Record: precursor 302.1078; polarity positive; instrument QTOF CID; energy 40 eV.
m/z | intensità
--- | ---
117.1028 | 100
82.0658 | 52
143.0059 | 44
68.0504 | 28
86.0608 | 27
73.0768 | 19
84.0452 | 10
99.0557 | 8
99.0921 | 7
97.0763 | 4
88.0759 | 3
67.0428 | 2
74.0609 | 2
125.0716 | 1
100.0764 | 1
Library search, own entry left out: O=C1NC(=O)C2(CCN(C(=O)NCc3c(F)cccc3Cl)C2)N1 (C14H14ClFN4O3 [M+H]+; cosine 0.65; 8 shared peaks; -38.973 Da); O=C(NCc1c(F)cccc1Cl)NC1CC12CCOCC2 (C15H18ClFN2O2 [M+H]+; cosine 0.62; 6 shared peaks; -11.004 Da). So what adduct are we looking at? [M+H]+. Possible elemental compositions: C9H18F2N3O4P (+0.7 ppm), C13H17ClFN3O2 (+4.0 ppm), C10H23NO5S2 (-4.1 ppm), C9H15F4N5S (+7.0 ppm), C13H19NO5S (+7.1 ppm); 37 CHNOPSFCl formulas within 10 ppm. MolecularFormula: C13H17ClFN3O2. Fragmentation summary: 143.0059 C7H5ClF+; 117.1028 C5H13N2O+; 99.0557 C4H7N2O+; 86.0608 C4H8NO+; 84.0452 C4H6NO+; 82.0658 C5H8N+; 73.0768 C3H9N2+; 68.0504 C4H6N+. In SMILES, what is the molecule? CN(C(=O)NCc1c(F)cccc1Cl)C1CNCC1O.
